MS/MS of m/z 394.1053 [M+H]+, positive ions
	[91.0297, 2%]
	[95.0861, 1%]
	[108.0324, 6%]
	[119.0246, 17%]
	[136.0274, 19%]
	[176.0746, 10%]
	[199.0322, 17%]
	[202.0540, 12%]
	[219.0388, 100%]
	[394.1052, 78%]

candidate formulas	C19H24NO2PS2 (-1.5 ppm), C15H18F3N3O4S (+2.6 ppm), C13H20F4NO6P (+4.0 ppm), C15H21ClF5NOS (+7.0 ppm), C11H20F4N5O2PS (-7.9 ppm); 156 CHNOPSFCl formulas within 10 ppm
formula	C15H18F3N3O4S
smiles	O=C(Nc1ccc(OCC(F)(F)F)nc1)N1CCC2CCC(C1)S2(=O)=O
instrument	Bruker timsTOF Pro 2
collision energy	20/40/60 eV combined
ccs	188.7
